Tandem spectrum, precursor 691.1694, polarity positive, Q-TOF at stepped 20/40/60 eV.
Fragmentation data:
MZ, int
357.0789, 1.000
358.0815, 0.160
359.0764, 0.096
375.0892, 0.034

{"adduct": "[2M+Na]+", "formula": "C14H17ClF2N2O3"}
